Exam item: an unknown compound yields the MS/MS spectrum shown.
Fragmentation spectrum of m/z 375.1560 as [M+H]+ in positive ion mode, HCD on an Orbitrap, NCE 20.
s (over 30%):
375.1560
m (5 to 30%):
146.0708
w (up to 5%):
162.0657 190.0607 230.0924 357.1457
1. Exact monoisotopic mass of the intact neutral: 374.1491
2. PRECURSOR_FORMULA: C20H19N6O2+
3. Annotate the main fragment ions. 357.1457 C20H17N6O+; 146.0708 C8H8N3+
4. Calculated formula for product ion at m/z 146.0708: C8H8N3+
5. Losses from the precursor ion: H2O (water) to 357.1457
6. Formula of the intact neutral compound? C20H18N6O2
7. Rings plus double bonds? 15
8. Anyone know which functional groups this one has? amide; methoxy; benzene ring; pyridine; pyrazole
9. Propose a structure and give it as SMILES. COc1cccc(-c2cc(NC(=O)c3cccc(-n4cccn4)n3)n(C)n2)c1
